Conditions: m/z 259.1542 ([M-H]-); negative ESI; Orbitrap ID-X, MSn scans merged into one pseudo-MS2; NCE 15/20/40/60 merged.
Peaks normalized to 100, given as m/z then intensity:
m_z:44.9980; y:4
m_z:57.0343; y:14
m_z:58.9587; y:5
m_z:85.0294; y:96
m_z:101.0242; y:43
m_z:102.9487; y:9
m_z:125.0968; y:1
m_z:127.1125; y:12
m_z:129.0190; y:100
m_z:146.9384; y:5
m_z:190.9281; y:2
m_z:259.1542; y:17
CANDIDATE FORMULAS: C7H17FN10 (-2.7 ppm), C13H24O5 (-3.4 ppm), C9H20F4N4 (-3.6 ppm); 4 CHNOPSFCl formulas within 5 ppm
FORMULA: C13H24O5
FRAGMENTS: 129.0190 C5H5O4-, 127.1125 C8H15O-, 101.0242 C4H5O3-, 85.0294 C4H5O2-, 57.0343 C3H5O-, 44.9980 CHO2-
GROUPS: carboxylic acid, ester, alcohol, long alkyl chain
SMILES: C(CC)CCCCCOC(=O)C(O)CCC(=O)O
